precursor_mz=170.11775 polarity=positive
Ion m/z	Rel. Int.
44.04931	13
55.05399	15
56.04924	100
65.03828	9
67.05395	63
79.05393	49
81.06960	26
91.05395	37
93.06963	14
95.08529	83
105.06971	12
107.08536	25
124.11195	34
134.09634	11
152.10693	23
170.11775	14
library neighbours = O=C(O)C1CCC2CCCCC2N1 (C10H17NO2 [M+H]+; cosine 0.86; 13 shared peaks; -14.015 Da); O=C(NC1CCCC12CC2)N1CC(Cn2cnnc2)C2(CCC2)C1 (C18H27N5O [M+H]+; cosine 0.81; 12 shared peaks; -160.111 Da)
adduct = [M+H]+
formula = C9H15NO2
groups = carboxylic acid; secondary amine; piperidine
smiles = O=C(O)C1C2CCCC1CNC2
instrument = Orbitrap ID-X
collision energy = NCE 60%
